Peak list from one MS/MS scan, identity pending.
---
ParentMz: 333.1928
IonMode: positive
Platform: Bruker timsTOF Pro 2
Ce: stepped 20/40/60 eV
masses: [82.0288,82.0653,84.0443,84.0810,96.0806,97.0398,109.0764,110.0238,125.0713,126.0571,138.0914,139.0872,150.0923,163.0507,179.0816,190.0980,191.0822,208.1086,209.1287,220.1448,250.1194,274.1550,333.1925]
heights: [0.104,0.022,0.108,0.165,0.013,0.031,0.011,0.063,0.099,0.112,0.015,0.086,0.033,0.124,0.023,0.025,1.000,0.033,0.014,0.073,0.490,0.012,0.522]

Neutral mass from [M+H]+: 333.1928 - 1.0073 = 332.1855 Da.
Even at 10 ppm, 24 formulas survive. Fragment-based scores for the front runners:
C10H24N10OS 0.0 ppm, 97%
C17H24N4O3 +2.1 ppm, 96%
C12H25ClN8O +4.6 ppm, 92%
Candidate C17H24N4O3 preferred (+2.1 ppm, RDBE 8); candidates such as C10H24N10OS achieve the same coverage only with more heteroatom kinds.
The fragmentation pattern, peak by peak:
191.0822 C10H11N2O2+, loss of C7H14N2O
163.0507 C8H7N2O2+, loss of C9H18N2O
126.0571 C6H8NO2+, loss of C11H17N3O
84.0810 C5H10N+, loss of C12H15N3O3; tetrahydropyridinium (piperidine type)
84.0443 C4H6NO+, loss of C13H19N3O2
Fragment-to-structure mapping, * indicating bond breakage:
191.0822 *C(=O)N1CC(C(=O)N2CCCCC2*)C1
126.0571 *C(=O)C1CN(C(C)=O)C1
84.0810 *C1CCCCN1*
Conclusion: 1-{3-[2-(5-cyclobutyl-1,3,4-oxadiazol-2-yl)piperidine-1-carbonyl]azetidin-1-yl}ethan-1-one, C17H24N4O3, CC(=O)N1CC(C(=O)N2CCCCC2c2nnc(C3CCC3)o2)C1.
